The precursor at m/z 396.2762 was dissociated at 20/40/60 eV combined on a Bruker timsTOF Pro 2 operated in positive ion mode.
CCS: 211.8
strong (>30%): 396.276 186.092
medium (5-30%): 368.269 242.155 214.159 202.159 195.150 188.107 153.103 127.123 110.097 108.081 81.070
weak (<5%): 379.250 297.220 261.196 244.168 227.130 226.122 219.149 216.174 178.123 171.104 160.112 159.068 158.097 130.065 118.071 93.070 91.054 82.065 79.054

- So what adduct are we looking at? [M+H]+
- What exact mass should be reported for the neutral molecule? 395.2685
- State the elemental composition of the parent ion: C23H34N5O+
- Main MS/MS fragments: 379.250 C23H31N4O+, 153.103 C8H13N2O+, 127.123 C7H15N2+, 110.097 C7H12N+, 108.081 C7H10N+, 91.054 C7H7+, 81.070 C6H9+
- Identify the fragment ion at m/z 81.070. C6H9+
- What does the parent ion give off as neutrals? H3N (ammonia) to 379.250
- Identify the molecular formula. C23H33N5O
- Compute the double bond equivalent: 10
- Notes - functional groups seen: amide; primary amine; benzene ring; pyrrolidine
- Suggested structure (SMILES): CCCc1c(C(=O)N2CC3CCC(N)C3C2)nnn1-c1ccc(C(C)(C)C)cc1
- Name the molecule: 2-[1-(4-tert-butylphenyl)-5-propyl-1H-1,2,3-triazole-4-carbonyl]-octahydrocyclopenta[c]pyrrol-4-amine
